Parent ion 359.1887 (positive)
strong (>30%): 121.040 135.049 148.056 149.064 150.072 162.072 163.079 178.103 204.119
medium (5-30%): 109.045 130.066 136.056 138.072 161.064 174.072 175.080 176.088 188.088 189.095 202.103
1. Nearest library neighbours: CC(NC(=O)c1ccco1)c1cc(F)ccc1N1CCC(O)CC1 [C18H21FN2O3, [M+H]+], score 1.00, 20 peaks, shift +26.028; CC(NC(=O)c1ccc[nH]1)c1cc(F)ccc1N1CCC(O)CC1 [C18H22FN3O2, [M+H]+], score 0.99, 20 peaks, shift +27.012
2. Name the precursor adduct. [M+H]+
3. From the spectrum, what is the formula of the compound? C19H23FN4O2
4. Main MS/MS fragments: 204.119 C13H15FN+; 178.103 C11H13FN+; 163.079 C10H10FN+; 162.072 C10H9FN+; 150.072 C9H9FN+; 149.064 C9H8FN+; 148.056 C9H7FN+; 135.049 C8H6FN+
5. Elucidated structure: CC(NC(=O)Nc1cccnc1)c1cc(F)ccc1N1CCC(O)CC1
6. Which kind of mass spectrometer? Bruker timsTOF Pro 2
7. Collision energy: 60 eV
8. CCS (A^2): 186.2
